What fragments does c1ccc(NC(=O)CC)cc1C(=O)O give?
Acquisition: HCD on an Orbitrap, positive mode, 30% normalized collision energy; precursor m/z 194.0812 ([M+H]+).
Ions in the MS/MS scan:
Peak m/z & RA \\
57.0333 & 26 \\
94.0649 & 80 \\
110.0599 & 6 \\
120.0442 & 8 \\
138.0548 & 22 \\
148.0755 & 19 \\
166.0862 & 21 \\
176.0705 & 100 \\
